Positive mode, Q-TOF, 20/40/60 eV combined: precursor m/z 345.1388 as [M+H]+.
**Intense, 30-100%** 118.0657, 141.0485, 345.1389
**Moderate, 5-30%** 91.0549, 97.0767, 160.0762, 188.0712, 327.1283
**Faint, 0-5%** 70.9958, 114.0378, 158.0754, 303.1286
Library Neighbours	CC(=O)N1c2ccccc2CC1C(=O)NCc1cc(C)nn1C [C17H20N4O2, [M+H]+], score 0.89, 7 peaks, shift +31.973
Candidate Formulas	C10H20N10S2 (+0.4 ppm), C14H18F6N2O (-2.4 ppm), C17H20N4O2S (+2.4 ppm), C18H21N2O3P (+7.4 ppm); 72 CHNOPSFCl formulas within 10 ppm
Formula	C17H20N4O2S
Precursor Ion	C17H21N4O2S+
Fragments	160.0762 C10H10NO+, 141.0485 C6H9N2S+, 118.0657 C8H8N+
Diagnostic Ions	91.0549 = benzyl/tropylium
Groups	amide, benzene ring, thiazole
Name	(2S)-1-acetyl-N-{[2-(dimethylamino)-1,3-thiazol-4-yl]methyl}-2,3-dihydro-1H-indole-2-carboxamide
Smiles	c1cccc2c1N(C(C)=O)C(C(=O)NCc1csc(N(C)C)n1)C2
